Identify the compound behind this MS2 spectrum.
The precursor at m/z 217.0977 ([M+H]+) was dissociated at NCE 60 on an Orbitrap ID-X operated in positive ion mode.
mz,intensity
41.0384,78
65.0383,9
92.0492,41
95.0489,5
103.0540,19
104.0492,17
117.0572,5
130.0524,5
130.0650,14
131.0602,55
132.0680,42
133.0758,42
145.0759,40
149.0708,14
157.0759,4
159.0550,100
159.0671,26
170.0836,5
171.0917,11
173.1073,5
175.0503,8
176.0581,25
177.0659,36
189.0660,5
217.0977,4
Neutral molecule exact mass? 216.0899
Parent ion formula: C12H13N2O2+
Which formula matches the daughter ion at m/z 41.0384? C3H5+
Product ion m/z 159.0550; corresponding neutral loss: C3H6O
Neutral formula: C12H12N2O2
Rings/DBs: 8
Inferred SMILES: Cc1nc2cc(C(=O)O)ccc2n1C1CC1
